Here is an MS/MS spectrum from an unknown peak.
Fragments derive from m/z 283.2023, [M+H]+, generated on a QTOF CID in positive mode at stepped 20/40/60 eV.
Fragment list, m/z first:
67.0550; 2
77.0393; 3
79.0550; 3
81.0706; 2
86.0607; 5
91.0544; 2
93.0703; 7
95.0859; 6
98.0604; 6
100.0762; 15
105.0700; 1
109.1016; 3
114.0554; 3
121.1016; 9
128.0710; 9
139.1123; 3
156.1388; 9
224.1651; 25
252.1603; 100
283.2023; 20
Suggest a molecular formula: C15H26N2O3. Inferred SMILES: CNC(=O)CCCC(=O)N1CCC2(CCOCC2)C1C.
